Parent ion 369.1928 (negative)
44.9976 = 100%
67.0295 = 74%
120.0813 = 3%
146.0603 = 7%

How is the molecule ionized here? [M+HCOO]-
Determine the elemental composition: C19H24N4O
Translate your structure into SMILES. Cc1ccc(NC(=O)N2C3CCC2CC(n2cccn2)C3)cc1C
Which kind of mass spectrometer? Orbitrap ID-X
Energy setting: NCE 60
